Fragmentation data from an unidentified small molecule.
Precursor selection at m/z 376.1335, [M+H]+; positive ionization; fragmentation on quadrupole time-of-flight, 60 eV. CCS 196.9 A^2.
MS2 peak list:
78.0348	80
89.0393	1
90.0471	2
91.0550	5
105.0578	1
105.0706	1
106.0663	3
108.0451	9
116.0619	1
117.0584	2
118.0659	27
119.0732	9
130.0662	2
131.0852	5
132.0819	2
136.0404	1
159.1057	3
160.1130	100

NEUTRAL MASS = 375.1253
PRECURSOR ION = C18H22N3O4S+
FRAGMENTS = 118.0659 C8H8N+, 108.0451 C6H6NO+, 106.0663 C7H8N+, 91.0550 C7H7+, 78.0348 C5H4N+
DIAGNOSTIC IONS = 91.0550 = benzyl/tropylium
FORMULA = C18H21N3O4S
RDBE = 10
GROUPS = amide; methoxy; sulfonamide; benzene ring; pyridine; pyrrolidine
SMILES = COc1cccnc1C(=O)NCc1ccc(S(=O)(=O)N2CCCC2)cc1
